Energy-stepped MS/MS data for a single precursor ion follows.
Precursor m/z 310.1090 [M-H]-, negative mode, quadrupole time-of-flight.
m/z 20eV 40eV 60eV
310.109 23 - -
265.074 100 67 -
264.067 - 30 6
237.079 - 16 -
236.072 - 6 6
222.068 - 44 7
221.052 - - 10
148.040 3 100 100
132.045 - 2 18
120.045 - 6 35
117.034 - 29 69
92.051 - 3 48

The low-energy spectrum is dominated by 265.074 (C16H11NO3-), the high-energy spectrum by 148.040 (C8H6NO2-).
1. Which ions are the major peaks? 265.074 C16H11NO3-; 264.067 C16H10NO3-; 237.079 C15H11NO2-; 148.040 C8H6NO2-; 132.045 C8H6NO-; 120.045 C7H6NO-; 117.034 C8H5O-; 92.051 C6H6N-
2. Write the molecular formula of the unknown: C18H17NO4
3. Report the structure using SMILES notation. Cc1cc(NC(=O)c2coc3ccccc23)ccc1OCCO
